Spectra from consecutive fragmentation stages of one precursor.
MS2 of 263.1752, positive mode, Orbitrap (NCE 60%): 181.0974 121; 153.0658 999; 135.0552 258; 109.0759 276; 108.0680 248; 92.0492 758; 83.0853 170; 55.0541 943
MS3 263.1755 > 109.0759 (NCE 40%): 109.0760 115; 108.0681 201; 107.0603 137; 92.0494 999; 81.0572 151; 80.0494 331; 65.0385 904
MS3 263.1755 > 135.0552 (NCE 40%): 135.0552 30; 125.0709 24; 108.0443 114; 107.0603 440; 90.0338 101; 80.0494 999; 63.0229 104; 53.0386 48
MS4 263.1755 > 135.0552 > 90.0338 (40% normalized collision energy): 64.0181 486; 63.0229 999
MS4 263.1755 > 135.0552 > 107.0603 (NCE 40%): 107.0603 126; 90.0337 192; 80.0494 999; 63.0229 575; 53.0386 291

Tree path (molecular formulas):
C15H23N2O2+ -(C9H14O2)-> C6H9N2+
C15H23N2O2+ -(C8H16O)-> C7H7N2O+ -(CH3NO)-> C6H4N+
C15H23N2O2+ -(C8H16O)-> C7H7N2O+ -(CO)-> C6H7N2+
1. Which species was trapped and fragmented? [M+H]+
2. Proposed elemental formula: C15H22N2O2
3. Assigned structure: CCOC(=O)c1ccc(NC2CCCCC2)c(N)c1
4. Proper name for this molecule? Ferrostatin-1
